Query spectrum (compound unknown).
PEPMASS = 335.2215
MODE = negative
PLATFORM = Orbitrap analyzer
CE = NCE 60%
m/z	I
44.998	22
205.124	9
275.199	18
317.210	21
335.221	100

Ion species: [M-H]-. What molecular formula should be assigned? C20H32O4. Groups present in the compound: carboxylic acid. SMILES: OC(=O)CC(C)CCC1C(=C)CCC2C(C)(C(=O)O)CCCC12C. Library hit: Dihydroagathic acid.
